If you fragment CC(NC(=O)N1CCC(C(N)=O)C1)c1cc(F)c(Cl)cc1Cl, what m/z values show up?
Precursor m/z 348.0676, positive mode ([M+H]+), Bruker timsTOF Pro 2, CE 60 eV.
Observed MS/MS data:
156.0138 416 C8H6ClF+
155.0064 378 C8H5ClF+
136.0079 252
135.0001 348 C8H4Cl+
124.0399 308 C6H6NO2+
120.0376 542 C8H5F+
98.0606 999 C5H8NO+
70.0660 304 C4H8N+
CCS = 174.7
